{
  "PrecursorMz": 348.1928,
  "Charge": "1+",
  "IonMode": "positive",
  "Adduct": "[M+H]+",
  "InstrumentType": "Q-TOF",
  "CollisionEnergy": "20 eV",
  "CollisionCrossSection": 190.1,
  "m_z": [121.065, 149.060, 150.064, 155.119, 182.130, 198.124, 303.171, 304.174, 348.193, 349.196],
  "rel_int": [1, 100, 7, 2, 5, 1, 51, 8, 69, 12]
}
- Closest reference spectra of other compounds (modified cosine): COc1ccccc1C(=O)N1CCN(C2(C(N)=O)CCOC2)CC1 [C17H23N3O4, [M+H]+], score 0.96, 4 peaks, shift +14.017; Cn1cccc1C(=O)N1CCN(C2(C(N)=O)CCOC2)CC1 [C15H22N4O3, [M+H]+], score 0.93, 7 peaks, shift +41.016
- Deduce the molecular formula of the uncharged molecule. C18H25N3O4
- Note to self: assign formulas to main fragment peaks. 303.171 C17H23N2O3+, 182.130 C9H16N3O+, 149.060 C9H9O2+
- Deduced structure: COc1cc(C(=O)N2CCN(C3(C(N)=O)CCOC3)CC2)ccc1C
